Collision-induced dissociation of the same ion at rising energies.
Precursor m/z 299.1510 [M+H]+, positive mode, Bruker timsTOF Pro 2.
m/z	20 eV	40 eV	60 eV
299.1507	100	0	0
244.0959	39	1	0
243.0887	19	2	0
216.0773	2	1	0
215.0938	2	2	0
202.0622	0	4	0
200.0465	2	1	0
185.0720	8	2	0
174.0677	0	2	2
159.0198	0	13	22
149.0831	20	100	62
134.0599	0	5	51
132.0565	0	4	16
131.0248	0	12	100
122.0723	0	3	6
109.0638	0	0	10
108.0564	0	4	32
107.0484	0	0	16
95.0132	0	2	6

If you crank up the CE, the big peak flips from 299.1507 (C16H19N4O2+) to 131.0248 (C7H3N2O+).
formula: C16H18N4O2
smiles: C=C(C)CN1CCN(c2oc(-c3ccco3)nc2C#N)CC1
